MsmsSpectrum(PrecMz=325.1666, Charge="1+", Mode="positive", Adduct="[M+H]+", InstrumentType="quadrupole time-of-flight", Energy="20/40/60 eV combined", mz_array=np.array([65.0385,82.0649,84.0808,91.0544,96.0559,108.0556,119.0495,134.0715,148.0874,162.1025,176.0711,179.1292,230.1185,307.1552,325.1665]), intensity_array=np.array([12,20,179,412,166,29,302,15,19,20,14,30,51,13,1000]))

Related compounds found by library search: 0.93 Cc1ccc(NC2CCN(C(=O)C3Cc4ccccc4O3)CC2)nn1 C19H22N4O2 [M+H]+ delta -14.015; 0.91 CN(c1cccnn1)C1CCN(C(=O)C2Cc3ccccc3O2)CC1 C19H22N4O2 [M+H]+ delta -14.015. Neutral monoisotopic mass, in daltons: 324.1586. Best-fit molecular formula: C18H20N4O2. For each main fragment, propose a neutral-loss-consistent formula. 230.1185 C14H16NO2+; 119.0495 C8H7O+; 96.0559 C4H6N3+; 91.0544 C7H7+; 84.0808 C5H10N+. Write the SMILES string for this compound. O=C(C1Cc2ccccc2O1)N1CCC(Nc2cccnn2)CC1. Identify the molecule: N-[1-(2,3-dihydro-1-benzofuran-2-carbonyl)piperidin-4-yl]pyridazin-3-amine.
